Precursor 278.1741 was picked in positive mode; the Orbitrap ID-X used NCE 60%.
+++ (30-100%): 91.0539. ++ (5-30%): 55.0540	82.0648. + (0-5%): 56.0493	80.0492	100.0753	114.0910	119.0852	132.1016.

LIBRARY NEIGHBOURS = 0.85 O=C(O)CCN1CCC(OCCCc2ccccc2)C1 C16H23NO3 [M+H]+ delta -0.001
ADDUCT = [M+H]+
FORMULA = C16H23NO3
SMILES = CCC(C(=O)N1CC(OC)CC1CO)c1ccccc1
